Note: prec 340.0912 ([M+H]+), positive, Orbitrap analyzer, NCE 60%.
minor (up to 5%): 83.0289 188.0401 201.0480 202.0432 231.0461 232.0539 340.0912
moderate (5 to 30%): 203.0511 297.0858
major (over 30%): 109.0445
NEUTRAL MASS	339.0842
PRECURSOR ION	C18H15FN3OS+
FRAGMENTS	232.0539 C11H10N3OS+; 203.0511 C10H9N3S+; 109.0445 C7H6F+
DIAGNOSTIC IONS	109.0445 = fluorobenzyl
FORMULA	C18H14FN3OS
RDBE	13
GROUPS	benzene ring; pyridine; thiophene; pyrimidine; aryl fluoride
SMILES	C(c1ccc(F)cc1)n1cnc2c(sc3nc(C)cc(C)c32)c1=O
